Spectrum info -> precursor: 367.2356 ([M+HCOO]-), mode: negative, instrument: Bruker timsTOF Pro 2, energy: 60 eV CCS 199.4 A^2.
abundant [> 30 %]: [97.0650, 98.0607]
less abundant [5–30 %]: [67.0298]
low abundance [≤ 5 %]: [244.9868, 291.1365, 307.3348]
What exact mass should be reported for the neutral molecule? 322.2369. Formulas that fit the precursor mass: C17H30N4O2 (+1.6 ppm), C14H31FN4O3 (-1.9 ppm), C15H35N2O3P (-3.5 ppm), C13H26N10 (+10.0 ppm); 13 CHNOPSFCl formulas within 10 ppm. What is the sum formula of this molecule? C17H30N4O2. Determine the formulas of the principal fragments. 98.0607 C5H8NO-; 97.0650 C6H9O-; 67.0298 C3H3N2-. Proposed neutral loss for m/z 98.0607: C13H23N3O3. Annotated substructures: alcohol, urea, pyrazole. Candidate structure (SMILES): CC(Cn1cccn1)NC(=O)NC(C(C)C)C1(CO)CCCC1.
